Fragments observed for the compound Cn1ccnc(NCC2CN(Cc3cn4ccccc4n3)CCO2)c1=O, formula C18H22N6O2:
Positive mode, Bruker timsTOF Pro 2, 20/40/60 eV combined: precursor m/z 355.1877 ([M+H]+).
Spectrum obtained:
78.034=7.0
105.045=28.5
131.061=100.0
138.067=2.6
164.082=41.2
182.093=2.6
192.113=2.9
216.113=3.0
355.188=88.0
CCS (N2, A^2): 182.1
